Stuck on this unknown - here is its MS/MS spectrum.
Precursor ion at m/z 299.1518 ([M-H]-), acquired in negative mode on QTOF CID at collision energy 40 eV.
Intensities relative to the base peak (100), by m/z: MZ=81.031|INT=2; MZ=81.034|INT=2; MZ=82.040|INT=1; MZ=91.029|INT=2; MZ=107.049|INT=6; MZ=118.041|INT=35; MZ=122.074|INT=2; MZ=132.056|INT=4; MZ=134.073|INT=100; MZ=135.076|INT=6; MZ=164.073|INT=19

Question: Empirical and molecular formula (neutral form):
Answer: C16H20N4O2
Question: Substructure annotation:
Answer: amide; methoxy; benzene ring; piperidine
Question: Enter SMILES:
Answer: C1CCC(c2nc[nH]n2)N(C(=O)c2ccc(COC)cc2)C1
